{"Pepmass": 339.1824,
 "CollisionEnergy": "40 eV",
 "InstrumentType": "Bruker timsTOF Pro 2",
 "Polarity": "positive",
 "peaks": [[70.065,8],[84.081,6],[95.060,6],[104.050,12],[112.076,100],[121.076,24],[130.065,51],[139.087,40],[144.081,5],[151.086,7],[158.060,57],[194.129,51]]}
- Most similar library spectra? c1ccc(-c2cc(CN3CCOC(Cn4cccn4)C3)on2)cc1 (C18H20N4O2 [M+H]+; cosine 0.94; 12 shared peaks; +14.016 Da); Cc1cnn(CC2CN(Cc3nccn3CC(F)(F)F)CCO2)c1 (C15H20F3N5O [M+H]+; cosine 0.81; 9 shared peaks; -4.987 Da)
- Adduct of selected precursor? [M+H]+
- Candidate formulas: C12H22N10S (+0.5 ppm), C19H22N4O2 (+2.5 ppm), C9H23FN10OS (-2.9 ppm), C16H28F2O3S (+7.1 ppm); 38 CHNOPSFCl formulas within 10 ppm
- Give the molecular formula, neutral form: C19H22N4O2
- Elemental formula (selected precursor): C19H23N4O2+
- Fragmentation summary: 194.129 C10H16N3O+, 158.060 C10H8NO+, 139.087 C7H11N2O+, 130.065 C9H8N+, 112.076 C6H10NO+
- What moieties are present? tertiary amine; benzene ring; morpholine; pyrazole
- Propose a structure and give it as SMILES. Cc1cnn(CC2CN(Cc3cc(-c4ccccc4)no3)CCO2)c1
